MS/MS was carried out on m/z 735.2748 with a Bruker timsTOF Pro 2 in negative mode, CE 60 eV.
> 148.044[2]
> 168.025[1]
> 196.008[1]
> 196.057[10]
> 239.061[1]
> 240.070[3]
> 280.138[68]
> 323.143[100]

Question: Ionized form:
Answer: [2M-H]-
Question: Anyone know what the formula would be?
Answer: C17H24N2O5S
Question: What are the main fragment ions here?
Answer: 323.143 C16H23N2O3S-; 240.070 C11H14NO3S-
Question: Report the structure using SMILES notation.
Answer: CC(C)(C(=O)O)C(=O)NCc1cccc(S(=O)(=O)N2CCCCC2)c1
Question: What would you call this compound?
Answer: 2,2-dimethyl-2-({[3-(piperidine-1-sulfonyl)phenyl]methyl}carbamoyl)acetic acid
